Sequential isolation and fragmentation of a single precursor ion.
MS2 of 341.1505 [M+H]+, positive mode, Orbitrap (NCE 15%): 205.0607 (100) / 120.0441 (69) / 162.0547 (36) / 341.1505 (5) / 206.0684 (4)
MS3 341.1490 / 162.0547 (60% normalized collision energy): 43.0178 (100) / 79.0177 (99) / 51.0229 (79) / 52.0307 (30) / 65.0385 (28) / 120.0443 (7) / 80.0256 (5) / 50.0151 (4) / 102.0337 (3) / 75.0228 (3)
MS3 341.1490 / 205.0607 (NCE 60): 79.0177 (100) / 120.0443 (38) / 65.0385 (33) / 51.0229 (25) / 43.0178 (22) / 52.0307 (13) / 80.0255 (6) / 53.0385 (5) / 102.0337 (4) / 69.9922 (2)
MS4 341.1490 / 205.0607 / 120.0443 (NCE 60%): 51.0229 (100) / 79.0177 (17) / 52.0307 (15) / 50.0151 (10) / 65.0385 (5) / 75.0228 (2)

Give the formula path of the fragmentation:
C19H21N2O4+, minus C9H12O gives C10H9N2O3+
Anyone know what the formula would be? C19H20N2O4. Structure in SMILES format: CCCc1ccc(OCc2ccc(C(=O)Nc3cc(C)on3)o2)cc1.
